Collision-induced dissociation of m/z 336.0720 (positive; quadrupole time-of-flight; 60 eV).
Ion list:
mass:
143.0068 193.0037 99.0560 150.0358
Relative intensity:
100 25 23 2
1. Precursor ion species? [M+H]+
2. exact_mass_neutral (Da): 335.0648
3. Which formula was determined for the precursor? C13H14ClF3N3O2+
4. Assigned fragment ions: 193.0037 C8H5ClF3+; 99.0560 C4H7N2O+
5. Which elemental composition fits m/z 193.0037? C8H5ClF3+
6. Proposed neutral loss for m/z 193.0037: C5H9N3O2
7. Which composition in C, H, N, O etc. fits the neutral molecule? C13H13ClF3N3O2
8. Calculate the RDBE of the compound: 7
9. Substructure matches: lactam; urea; benzene ring; piperazine; trifluoromethyl; aryl chloride
10. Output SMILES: O=C1CN(C(=O)NC(c2ccc(Cl)cc2)C(F)(F)F)CCN1
